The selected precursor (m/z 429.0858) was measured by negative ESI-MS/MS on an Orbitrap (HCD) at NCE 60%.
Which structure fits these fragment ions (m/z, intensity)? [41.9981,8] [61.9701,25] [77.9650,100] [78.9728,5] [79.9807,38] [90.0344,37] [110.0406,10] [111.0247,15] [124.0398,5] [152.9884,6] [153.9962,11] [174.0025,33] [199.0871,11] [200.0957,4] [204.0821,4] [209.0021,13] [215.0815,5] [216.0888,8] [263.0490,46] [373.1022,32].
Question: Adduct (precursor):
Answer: [M+Cl]-
Question: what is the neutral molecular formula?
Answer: C19H20F2N2O3S
Question: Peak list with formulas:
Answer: 263.0490 C12H11N2O3S-, 79.9807 H2NO2S-, 77.9650 NO2S-
Question: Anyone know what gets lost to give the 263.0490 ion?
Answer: C7H9ClF2
Question: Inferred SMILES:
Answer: c1(S(N)(=O)=O)cc(C(=O)N2CCCCC2Cc2ccc(F)cc2)ccc1F
